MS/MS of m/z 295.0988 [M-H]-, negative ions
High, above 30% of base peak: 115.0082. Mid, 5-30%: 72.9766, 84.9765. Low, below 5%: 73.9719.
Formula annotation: C11H16N6O2S. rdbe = 7. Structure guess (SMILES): Cn1nnnc1SCC(=O)Nc1cc(C(C)(C)C)no1. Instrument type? Bruker timsTOF Pro 2. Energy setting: 40 eV. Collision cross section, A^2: 171.9.
